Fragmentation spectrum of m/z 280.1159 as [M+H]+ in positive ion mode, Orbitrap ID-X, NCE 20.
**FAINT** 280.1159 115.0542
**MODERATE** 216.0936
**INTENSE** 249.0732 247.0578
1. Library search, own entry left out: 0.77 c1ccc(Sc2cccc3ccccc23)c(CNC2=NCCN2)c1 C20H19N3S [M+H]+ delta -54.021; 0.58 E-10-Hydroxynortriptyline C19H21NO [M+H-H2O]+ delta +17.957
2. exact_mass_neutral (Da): 279.1082
3. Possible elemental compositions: C18H17NS (+1.6 ppm), C10H13N7O3 (+2.3 ppm), C8H15F2N7S (+3.1 ppm), C9H18ClN5O3 (-4.3 ppm); 11 CHNOPSFCl formulas within 5 ppm
4. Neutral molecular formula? C18H17NS
5. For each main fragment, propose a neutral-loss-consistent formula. 249.0732 C17H13S+, 247.0578 C17H11S+
6. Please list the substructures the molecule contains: secondary amine, benzene ring
7. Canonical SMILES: CNCc1ccccc1Sc1cccc2ccccc12
8. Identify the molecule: IFN alpha-IFNAR-IN-1
